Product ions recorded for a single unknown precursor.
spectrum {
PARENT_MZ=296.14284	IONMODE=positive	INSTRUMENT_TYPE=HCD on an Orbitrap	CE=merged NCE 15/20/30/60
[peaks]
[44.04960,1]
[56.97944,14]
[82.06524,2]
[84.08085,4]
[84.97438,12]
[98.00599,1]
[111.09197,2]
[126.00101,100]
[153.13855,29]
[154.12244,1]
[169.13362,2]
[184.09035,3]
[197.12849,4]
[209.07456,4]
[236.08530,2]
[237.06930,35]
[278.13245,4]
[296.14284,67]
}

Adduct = [M+H]+
Neutral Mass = 295.1354
Precursor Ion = C14H22N3O2S+
Fragments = 237.06930 C11H13N2O2S+, 153.13855 C9H17N2+, 126.00101 C5H4NOS+
Diagnostic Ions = 84.08085 = tetrahydropyridinium (piperidine type)
Formula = C14H21N3O2S
Rdbe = 6
Groups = amide, piperidine
Smiles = C1CC(C(=O)NCCC)CN(C(=O)c2csnc2C)C1
